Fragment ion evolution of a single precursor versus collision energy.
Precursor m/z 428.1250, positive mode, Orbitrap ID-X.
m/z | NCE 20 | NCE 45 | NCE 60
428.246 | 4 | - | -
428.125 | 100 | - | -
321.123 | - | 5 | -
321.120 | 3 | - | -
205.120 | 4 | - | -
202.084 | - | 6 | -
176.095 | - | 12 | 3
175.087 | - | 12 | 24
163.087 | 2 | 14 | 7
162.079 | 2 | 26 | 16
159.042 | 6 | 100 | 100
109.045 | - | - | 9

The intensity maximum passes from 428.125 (C19H21F3N3O3S+) at low energy to 159.042 (C8H6F3+) at high energy.
- What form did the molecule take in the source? [M+H]+
- Note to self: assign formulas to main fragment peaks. 176.095 C10H12N2O+, 175.087 C10H11N2O+, 163.087 C9H11N2O+, 162.079 C9H10N2O+, 159.042 C8H6F3+
- What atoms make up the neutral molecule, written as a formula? C19H20F3N3O3S
- Proposed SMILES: Cc1nn(CCNS(=O)(=O)Cc2ccc(C(F)(F)F)cc2)c(C)c1-c1ccco1
